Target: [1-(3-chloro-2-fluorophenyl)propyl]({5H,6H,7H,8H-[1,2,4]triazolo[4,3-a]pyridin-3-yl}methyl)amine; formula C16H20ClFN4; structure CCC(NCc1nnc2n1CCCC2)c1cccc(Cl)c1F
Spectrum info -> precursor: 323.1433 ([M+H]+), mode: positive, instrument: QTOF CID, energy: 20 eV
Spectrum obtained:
124.0875  65; 136.0877  9; 153.1142  28; 171.0378  3; 323.1442  100
Ion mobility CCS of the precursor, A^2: 167.1
